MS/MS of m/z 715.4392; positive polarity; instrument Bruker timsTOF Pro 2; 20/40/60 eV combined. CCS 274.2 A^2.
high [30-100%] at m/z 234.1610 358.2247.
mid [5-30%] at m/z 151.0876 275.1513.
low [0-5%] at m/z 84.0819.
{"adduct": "[2M+H]+", "formula": "C19H27N5O2", "fragments": "358.2247 C19H28N5O2+; 234.1610 C13H20N3O+; 151.0876 C8H11N2O+; 84.0819 C5H10N+", "diagnostic_ions": "84.0819 = tetrahydropyridinium (piperidine type)", "smiles": "CC(C)(C)c1cc(C(=O)N2CCCCC2c2nnc(C3CCC3)o2)[nH]n1"}
